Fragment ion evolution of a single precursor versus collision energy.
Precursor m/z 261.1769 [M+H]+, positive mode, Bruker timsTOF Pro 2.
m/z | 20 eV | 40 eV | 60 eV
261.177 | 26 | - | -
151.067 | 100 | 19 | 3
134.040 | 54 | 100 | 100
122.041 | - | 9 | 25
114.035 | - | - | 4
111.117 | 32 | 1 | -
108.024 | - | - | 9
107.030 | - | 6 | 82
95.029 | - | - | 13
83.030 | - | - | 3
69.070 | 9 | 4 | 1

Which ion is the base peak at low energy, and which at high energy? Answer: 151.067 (C8H8FN2+) and 134.040 (C8H5FN+), respectively.
fragments	151.067 C8H8FN2+; 134.040 C8H5FN+; 122.041 C7H5FN+; 111.117 C8H15+; 107.030 C7H4F+; 95.029 C6H4F+
formula	C16H21FN2
smiles	N#Cc1ccc(F)c(CNC2CCCCCCC2)c1
